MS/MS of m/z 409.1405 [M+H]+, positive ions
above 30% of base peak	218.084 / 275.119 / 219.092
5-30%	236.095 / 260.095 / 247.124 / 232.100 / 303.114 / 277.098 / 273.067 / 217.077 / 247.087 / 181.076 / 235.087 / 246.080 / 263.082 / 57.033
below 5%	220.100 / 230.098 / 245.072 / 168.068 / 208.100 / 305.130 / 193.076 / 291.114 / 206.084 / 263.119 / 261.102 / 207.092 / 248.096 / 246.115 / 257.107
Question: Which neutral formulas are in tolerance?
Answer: C18H27F2O4PS (-0.9 ppm), C13H28ClF2N4O2PS (+1.2 ppm), C22H20N2O6 (+2.7 ppm), C14H30ClO9P (+4.0 ppm); 97 CHNOPSFCl formulas within 5 ppm
Question: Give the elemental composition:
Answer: C22H20N2O6
Question: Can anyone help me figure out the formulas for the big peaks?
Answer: 275.119 C18H15N2O+, 260.095 C17H12N2O+, 236.095 C15H12N2O+, 219.092 C15H11N2+, 218.084 C15H10N2+
Question: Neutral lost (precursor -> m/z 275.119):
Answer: C4H6O5
Question: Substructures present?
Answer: lactone, alcohol, benzene ring, pyridine
Question: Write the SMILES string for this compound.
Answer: CCC1(O)C(=O)OCc2c1cc1n(c2=O)C(OCCO)c2cc3ccccc3nc2-1
Question: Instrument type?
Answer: Orbitrap ID-X
Question: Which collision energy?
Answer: 60% (normalized)
